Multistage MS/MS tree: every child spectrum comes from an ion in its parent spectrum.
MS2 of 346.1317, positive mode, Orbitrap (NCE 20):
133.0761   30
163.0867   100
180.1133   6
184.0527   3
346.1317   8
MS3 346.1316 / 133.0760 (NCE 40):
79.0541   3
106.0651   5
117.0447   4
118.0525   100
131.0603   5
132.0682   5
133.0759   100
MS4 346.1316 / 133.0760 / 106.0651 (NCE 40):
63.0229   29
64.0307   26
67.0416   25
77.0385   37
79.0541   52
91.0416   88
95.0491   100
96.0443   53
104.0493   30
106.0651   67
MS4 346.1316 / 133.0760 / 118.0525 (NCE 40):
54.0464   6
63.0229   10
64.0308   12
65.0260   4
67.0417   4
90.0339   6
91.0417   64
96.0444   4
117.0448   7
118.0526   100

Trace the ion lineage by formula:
C18H21ClN3O2+, minus C10H12ClNO2 gives C8H9N2+, minus CHN gives C7H8N+
C18H21ClN3O2+, minus C10H12ClNO2 gives C8H9N2+, minus CH3 gives C7H6N2+
Adduct	[M+H]+
Formula	C18H20ClN3O2
Smiles	O=C(CCc1cccc(Cl)c1)NC1(c2ncccn2)CCOCC1
